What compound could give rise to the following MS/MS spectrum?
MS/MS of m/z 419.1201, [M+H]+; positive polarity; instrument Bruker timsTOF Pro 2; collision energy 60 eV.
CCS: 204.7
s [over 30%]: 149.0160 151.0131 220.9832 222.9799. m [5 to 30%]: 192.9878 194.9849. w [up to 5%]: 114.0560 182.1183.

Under [M+H]+, neutral M equals 419.1201 - 1.0073 = 418.1128 Da.
Of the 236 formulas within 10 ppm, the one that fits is C21H23ClN2O3S (+2.5 ppm, RDBE 11).
Breaking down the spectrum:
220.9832 C11H6ClOS+, loss of C10H18N2O2
192.9878 C10H6ClS+, loss of C11H18N2O3
182.1183 C10H16NO2+, loss of C11H8ClNOS
Cleavage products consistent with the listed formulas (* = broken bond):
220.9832 *C(=O)c1ccc(-c2ccc(Cl)cc2)s1
192.9878 *c1ccc(-c2ccc(Cl)cc2)s1
182.1183 *CCCC(C*)C(=O)N1CCOCC1
Assigned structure O=C(c1ccc(-c2ccc(Cl)cc2)s1)N1CCCC(C(=O)N2CCOCC2)C1; molecular formula C21H23ClN2O3S.
